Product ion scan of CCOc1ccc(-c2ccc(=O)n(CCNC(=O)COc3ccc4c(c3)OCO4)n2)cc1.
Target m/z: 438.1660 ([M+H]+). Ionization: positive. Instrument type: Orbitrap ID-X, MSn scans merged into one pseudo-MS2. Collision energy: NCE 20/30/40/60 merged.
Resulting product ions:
438.166 65
243.113 91
222.076 100
217.097 41
215.081 17
198.055 5
189.066 24
187.086 8
176.071 5
151.039 33
146.060 7
85.052 38
72.044 8
65.038 5
53.002 7
44.049 7
